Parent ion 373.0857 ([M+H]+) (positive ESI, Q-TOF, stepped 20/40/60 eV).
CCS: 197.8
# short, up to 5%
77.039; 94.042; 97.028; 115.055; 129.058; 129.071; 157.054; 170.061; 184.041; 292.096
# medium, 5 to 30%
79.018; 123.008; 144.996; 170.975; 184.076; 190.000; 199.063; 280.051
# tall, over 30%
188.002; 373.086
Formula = C18H16N2O5S
Groups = amide, sulfonamide, benzene ring, furan
Smiles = Cc1oc(C(=O)Nc2ccc(Oc3ccccc3)cc2)cc1S(N)(=O)=O
